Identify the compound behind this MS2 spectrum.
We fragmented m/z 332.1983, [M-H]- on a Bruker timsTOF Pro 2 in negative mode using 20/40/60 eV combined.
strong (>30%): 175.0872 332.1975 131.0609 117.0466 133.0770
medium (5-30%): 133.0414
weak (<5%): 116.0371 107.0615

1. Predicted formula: C18H27N3O3
2. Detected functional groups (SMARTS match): amide, lactam, alcohol, tertiary amine, benzene ring
3. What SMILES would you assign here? C(C(=O)N1c2ccccc2NC(=O)CC1C)N(CCO)CCCC
